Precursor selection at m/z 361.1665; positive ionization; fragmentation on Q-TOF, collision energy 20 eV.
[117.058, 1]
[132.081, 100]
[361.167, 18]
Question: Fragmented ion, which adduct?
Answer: [M+H]+
Question: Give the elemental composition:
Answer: C21H20N4O2
Question: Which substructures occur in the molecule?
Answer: amide, aniline nitrogen, benzene ring, pyrimidine
Question: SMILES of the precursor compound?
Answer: Cc1cc(Oc2ncccn2)ccc1NC(=O)CN1CCc2ccccc21
